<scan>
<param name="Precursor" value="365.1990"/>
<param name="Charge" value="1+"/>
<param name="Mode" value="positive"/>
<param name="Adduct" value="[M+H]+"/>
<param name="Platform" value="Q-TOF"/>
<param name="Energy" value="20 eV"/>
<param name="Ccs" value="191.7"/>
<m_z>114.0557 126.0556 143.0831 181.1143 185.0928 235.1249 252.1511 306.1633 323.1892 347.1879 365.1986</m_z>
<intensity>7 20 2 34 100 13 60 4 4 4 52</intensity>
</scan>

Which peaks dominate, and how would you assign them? 252.1511 C13H19FN3O+, 235.1249 C13H16FN2O+, 185.0928 C8H13N2O3+, 181.1143 C10H14FN2+, 114.0557 C5H8NO2+. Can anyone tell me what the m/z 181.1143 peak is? C10H14FN2+. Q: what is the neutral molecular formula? C18H25FN4O3. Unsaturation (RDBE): 8. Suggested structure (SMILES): C1CN(C(=O)CCNC(=O)CCNC(C)=O)CCN1c1ccc(F)cc1.
